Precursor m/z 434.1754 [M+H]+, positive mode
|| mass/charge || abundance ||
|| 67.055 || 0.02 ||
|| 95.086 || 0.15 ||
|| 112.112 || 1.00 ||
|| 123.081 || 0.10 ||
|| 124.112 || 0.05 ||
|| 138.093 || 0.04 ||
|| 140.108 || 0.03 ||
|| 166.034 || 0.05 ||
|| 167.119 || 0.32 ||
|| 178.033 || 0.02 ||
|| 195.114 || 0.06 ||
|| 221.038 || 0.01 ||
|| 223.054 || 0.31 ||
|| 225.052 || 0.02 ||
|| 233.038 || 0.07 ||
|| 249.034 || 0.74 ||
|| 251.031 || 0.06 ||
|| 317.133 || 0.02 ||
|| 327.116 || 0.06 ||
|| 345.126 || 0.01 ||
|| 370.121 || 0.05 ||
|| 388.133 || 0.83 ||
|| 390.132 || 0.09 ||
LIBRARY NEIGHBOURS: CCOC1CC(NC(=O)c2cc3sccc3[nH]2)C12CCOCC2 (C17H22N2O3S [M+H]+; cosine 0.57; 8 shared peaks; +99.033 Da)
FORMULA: C21H27N3O5S
PRECURSOR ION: C21H28N3O5S+
SMILES: CCOC(=O)c1c(NC(=O)CN2C(=O)NC3(CCC(C)CC3)C2=O)sc2c1CCC2
INSTRUMENT: Bruker timsTOF Pro 2
COLLISION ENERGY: 40 eV
CCS: 211.8
